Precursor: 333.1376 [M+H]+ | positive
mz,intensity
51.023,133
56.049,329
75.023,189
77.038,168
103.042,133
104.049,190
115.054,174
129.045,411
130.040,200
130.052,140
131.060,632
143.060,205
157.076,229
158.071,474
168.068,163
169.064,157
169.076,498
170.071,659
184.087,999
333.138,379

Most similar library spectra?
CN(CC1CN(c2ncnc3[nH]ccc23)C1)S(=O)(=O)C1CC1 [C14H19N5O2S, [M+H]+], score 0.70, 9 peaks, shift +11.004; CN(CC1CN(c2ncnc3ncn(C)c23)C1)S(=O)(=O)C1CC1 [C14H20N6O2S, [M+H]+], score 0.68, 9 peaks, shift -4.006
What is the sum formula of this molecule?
C16H20N4O2S
Formula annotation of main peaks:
184.087 C11H10N3+, 170.071 C10H8N3+, 131.060 C8H7N2+
Top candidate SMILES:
CN(CC1CN(c2ncnc3ccccc23)C1)S(=O)(=O)C1CC1
Compound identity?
N-methyl-N-{[1-(quinazolin-4-yl)azetidin-3-yl]methyl}cyclopropanesulfonamide
Instrument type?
Orbitrap ID-X, MSn scans merged into one pseudo-MS2
Energy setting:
NCE 20/40/45/60 merged
